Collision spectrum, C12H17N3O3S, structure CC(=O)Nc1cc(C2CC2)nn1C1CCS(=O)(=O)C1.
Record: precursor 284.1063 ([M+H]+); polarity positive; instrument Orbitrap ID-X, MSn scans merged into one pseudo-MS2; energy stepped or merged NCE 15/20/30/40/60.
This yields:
55.0543,0.05;96.0558,0.08;119.0164,0.15;
124.0871,0.25;148.0872,0.38;166.0976,0.21;
242.0960,0.40;284.1068,1.00
